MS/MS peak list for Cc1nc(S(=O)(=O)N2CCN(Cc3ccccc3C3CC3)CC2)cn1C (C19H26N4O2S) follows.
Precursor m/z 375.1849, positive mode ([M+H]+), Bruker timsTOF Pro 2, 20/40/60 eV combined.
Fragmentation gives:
mz: 375.185 131.086 91.055 116.063 129.070 161.038 115.055 245.108 143.028 105.070 103.055 227.155 216.162 128.062
intensity: 100 72 57 17 14 8 8 4 4 3 3 3 3 3
Ion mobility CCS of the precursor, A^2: 190.5
